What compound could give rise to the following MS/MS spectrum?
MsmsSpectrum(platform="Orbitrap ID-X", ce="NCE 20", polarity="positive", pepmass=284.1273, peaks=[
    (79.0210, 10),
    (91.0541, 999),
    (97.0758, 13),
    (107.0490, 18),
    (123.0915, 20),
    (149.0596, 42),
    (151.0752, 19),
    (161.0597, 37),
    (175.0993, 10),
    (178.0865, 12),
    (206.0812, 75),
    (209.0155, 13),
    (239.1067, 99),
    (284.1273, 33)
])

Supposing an [M+H]+ ion, M works out to 284.1273 - 1.0073 = 283.1200 Da.
The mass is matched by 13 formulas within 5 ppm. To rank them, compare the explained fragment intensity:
C17H17NO3 -2.9 ppm, 96%
C11H18N5O2P +0.7 ppm, 86%
C10H14FN7O2 +2.6 ppm, 86%
C15H19F2NS -2.1 ppm, 79%
Selected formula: C17H17NO3 (error -2.9 ppm, RDBE 10).
With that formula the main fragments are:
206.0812 C11H12NO3+, loss of benzene (C6H6)
161.0597 C10H9O2+, loss of C7H9NO
149.0596 C9H9O2+, loss of C8H9NO
91.0541 C7H7+, loss of C10H11NO3; benzyl/tropylium
For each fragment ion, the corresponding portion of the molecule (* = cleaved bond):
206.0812 *CNC(=O)C1Oc2ccccc2OC1C
149.0596 *C1Oc2ccccc2OC1C
91.0541 *Cc1ccccc1
This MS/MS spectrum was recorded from CC1Oc2ccccc2OC1C(=O)NCc1ccccc1, which has the formula C17H17NO3.
Caveat: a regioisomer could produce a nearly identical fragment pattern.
